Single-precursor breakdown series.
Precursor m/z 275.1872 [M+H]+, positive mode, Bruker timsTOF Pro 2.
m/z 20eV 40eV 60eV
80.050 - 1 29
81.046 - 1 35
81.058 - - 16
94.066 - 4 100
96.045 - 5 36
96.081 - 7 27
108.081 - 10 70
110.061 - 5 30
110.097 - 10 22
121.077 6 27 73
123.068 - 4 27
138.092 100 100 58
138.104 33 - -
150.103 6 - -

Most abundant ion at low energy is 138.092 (C8H12NO+); at high energy it is 94.066 (C6H8N+).
formula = C15H22N4O
smiles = Cc1nc(C(C)C)oc1CN1CCCC1c1ccn[nH]1
